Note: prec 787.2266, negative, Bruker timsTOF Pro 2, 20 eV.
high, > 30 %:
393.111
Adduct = [2M-H]-
Formula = C16H21F3N2O4S
